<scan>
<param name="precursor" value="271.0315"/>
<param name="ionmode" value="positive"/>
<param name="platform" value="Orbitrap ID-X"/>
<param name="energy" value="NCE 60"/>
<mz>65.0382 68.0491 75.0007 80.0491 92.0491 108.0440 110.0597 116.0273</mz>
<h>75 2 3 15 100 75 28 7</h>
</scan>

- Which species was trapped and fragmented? [M+H]+
- Anyone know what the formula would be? C9H10N4O2S2
- What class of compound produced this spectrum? Benzenoids > Benzene and substituted derivatives > Benzenesulfonamides
- SMILES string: Cc1nnc(NS(=O)(=O)c2ccc(N)cc2)s1
- Name: sulfamethizole
